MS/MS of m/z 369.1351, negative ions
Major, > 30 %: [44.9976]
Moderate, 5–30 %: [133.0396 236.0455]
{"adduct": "[M+HCOO]-", "formula": "C13H20N6O2S", "instrument": "Orbitrap ID-X", "collision_energy": "15% (normalized)"}
